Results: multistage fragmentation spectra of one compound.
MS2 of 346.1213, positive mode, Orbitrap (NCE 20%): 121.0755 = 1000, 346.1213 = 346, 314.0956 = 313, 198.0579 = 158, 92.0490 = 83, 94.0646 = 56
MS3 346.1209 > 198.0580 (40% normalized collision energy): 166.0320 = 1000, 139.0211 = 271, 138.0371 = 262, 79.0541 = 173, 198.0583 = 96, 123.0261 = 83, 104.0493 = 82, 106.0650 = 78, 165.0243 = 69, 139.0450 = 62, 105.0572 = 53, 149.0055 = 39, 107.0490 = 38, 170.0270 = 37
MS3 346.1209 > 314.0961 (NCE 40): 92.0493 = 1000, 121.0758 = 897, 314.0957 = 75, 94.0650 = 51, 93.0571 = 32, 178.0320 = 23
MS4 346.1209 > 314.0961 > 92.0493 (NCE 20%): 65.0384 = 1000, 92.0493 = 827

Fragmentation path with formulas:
C17H20N3O3S+ -(C8H8N2O)-> C9H12NO2S+
C17H20N3O3S+ -(CH4O)-> C16H16N3O2S+ -(C10H10N2O2S)-> C6H6N+
ADDUCT	[M+H]+
FORMULA	C17H19N3O3S
SMILES	COC(=O)c1c(NC(=O)CNCc2cccnc2)sc2c1CCC2
